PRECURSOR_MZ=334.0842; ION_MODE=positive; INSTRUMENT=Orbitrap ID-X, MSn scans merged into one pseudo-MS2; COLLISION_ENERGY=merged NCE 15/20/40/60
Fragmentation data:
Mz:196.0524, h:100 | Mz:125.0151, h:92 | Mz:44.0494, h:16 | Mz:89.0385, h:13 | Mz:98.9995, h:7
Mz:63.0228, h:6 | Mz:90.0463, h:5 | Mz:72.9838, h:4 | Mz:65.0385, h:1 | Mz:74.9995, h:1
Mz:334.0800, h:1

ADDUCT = [M+H]+
NEUTRAL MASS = 333.0768
FORMULA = C17H16ClNO4
FRAGMENTS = 196.0524 C10H11ClNO+; 125.0151 C7H6Cl+; 89.0385 C7H5+; 63.0228 C5H3+; 44.0494 C2H6N+
DIAGNOSTIC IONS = 125.0151 = chlorobenzyl
SMILES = O=C(Cc1ccc(Cl)cc1)NCCOc1ccc2c(c1)OCO2
